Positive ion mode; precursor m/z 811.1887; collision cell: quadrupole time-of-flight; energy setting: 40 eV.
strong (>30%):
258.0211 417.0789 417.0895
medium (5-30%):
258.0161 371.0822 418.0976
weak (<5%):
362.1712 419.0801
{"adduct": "[2M+Na]+", "formula": "C21H18N2O4S", "precursor_ion": "C42H36N4NaO8S2+", "fragments": "371.0822 C20H16N2NaO2S+", "smiles": "COc1ccccc1-c1nc(C(=O)N2Cc3ccccc3CC2C(=O)O)cs1"}
